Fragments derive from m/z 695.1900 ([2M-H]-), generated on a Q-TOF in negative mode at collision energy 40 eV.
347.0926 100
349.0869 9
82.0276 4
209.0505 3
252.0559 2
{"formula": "C16H17ClN4O3", "rdbe": "10", "smiles": "Cc1cc(CNC(=O)NC2CCN(c3cccc(Cl)c3)C2=O)no1"}
